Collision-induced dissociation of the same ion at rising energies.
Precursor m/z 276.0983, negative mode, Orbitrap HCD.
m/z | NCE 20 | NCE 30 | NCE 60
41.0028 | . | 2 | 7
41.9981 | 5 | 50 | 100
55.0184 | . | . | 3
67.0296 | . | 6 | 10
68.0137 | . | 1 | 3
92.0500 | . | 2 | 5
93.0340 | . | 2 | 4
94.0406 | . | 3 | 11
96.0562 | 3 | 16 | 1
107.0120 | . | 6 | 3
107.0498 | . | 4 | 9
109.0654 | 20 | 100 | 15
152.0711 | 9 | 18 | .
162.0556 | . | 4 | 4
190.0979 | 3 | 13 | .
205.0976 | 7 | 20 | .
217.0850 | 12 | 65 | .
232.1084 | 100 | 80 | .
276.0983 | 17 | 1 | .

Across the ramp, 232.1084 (C12H14N3O2-) is the base peak at the low end and 41.9981 (CNO-) at the high end.
What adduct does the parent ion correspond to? [M-H]-
Determine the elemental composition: C13H15N3O4
Enter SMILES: c1(C(=O)Nc2cnn(CC(=O)O)c2)c(C)oc(C)c1C
